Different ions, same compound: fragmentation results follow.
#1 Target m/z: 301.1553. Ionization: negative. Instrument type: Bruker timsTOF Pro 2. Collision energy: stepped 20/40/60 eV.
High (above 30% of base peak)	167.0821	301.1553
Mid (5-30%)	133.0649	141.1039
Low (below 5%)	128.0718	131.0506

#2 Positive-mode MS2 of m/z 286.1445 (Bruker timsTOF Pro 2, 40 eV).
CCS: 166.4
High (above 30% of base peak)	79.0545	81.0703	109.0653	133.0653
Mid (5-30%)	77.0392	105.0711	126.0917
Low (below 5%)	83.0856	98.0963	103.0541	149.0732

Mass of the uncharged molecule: 302.1626 from 301.1553 as [M-H]-, 302.1638 from 286.1445 as [M+H-NH3]+.
Formula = C17H22N2O3
Fragments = from the [M+H-NH3]+ precursor, 133.0653 C9H9O+, 109.0653 C7H9O+, 105.0711 C8H9+, 81.0703 C6H9+, 79.0545 C6H7+
Smiles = NC(=O)C1CCCCC1NC(=O)C1CCOc2ccccc21
Name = N-(2-carbamoylcyclohexyl)-3,4-dihydro-2H-1-benzopyran-4-carboxamide
